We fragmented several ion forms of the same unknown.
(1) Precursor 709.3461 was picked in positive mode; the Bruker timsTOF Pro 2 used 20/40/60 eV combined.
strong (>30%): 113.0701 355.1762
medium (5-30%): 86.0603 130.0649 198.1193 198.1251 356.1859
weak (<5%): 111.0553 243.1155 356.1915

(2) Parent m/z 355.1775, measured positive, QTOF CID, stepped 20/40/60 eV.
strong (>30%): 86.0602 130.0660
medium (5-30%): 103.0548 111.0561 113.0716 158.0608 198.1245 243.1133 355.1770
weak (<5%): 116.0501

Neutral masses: 354.1694 from 709.3461 as [2M+H]+; 354.1702 from 355.1775 as [M+H]+.
Composition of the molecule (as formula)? C19H22N4O3. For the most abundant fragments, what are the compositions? from the [M+H]+ precursor, 198.1245 C9H16N3O2+; 130.0660 C9H8N+; 113.0716 C5H9N2O+; 111.0561 C5H7N2O+; 86.0602 C4H8NO+. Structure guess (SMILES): CC(C)c1nnc(C2COCCN2C(=O)CCc2ccc(C#N)cc2)o1.
